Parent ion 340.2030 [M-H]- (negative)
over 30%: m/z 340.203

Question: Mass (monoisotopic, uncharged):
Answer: 341.2103
Question: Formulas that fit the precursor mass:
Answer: C20H27N3O2 (-0.1 ppm), C11H29FN7O2P (-0.5 ppm), C10H25F2N9O2 (+1.0 ppm), C13H27N9S (-2.2 ppm), C15H30F3N3S (-2.9 ppm); 14 CHNOPSFCl formulas within 5 ppm
Question: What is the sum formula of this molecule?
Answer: C20H27N3O2
Question: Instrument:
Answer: Orbitrap ID-X
Question: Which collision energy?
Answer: NCE 20%
